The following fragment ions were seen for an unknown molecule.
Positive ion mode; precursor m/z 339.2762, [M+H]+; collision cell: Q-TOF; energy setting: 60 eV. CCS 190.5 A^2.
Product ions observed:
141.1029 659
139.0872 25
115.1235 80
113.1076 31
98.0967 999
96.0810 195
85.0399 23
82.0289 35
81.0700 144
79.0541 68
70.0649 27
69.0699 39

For [M+H]+ the neutral molecule weighs 339.2762 - 1.0073 = 338.2689.
Formula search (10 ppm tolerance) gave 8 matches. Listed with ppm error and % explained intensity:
C18H34N4O2 +2.2 ppm, 96%
C13H32F2N8 -8.5 ppm, 52%
C23H34N2 -9.7 ppm, 64%
m/z 141.1029 cannot arise from C23H34N2, but from C18H34N4O2 it is readily C7H13N2O+.
With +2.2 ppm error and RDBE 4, C18H34N4O2 fits the fragments better than the alternatives.
Can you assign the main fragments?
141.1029 C7H13N2O+, loss of C11H22N2O
115.1235 C6H15N2+, loss of C12H20N2O2
98.0967 C6H12N+, loss of C12H23N3O2
96.0810 C6H10N+, loss of C12H25N3O2
81.0700 C6H9+, loss of C12H26N4O2
Matched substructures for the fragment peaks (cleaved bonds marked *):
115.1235 *NCC1CCCCN1*
98.0967 *CC1CCCCN1*
96.0810 *CC1CCCCN1*
81.0700 *C1CCCCC1*
Spectrum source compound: CCC1CCCCC1CNC(=O)N1CCCCC1CNC(=O)NC, C18H34N4O2.
